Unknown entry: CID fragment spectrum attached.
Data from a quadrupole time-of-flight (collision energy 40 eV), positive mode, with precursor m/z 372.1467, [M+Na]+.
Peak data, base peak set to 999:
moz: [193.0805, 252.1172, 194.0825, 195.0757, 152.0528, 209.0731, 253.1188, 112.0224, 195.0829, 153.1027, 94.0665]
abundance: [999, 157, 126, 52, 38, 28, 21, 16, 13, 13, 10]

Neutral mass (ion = [M+Na]+): 372.1467 - 22.9892 = 349.1575 Da.
formula_candidates=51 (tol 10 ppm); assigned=C16H23N5O2S; error=+0.7 ppm; rdbe=8
Product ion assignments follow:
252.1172 C12H18N3OS+, loss of C4H5N2NaO
193.0805 C10H13N2S+, loss of C6H10N3NaO2
152.0528 C8H10NS+, loss of C8H13N4NaO2
Assigned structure CCc1noc(C(C)N2CCC(NC(C)=O)(c3nc(C)cs3)C2)n1; molecular formula C16H23N5O2S.
